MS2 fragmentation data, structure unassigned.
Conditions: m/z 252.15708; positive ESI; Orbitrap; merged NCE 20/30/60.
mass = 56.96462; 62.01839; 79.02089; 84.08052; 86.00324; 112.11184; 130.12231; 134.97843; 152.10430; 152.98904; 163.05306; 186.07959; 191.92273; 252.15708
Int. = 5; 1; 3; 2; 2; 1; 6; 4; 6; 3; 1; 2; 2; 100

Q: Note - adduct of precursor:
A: [M+Na]+
Q: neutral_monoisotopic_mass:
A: 229.1678
Q: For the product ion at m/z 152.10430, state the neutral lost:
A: C5H8O2
Q: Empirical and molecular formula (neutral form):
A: C12H23NO3
Q: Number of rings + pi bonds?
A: 2
Q: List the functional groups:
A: alcohol, carbamate, piperidine
Q: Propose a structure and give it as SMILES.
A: CCC(C)OC(=O)N1CCCCC1CCO
Q: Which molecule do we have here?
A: Icaridin
